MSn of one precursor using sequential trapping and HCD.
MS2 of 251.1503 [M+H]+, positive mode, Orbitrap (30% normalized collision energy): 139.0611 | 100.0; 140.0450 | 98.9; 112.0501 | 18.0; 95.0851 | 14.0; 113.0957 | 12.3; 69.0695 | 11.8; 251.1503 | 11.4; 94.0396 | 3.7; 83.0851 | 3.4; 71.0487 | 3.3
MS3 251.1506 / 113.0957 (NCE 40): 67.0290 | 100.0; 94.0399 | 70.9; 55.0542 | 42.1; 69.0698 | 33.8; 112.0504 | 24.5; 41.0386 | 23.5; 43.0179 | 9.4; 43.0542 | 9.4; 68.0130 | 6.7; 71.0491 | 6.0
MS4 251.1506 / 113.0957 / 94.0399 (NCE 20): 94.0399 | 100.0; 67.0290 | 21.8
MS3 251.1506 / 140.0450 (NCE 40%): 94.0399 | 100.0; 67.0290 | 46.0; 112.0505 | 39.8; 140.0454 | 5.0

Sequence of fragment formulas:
C12H19N4O2+, minus C5H6N4O gives C7H13O+
{"formula": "C12H18N4O2", "smiles": "CCC1(NC(=O)c2nccnc2N)CCOCC1"}
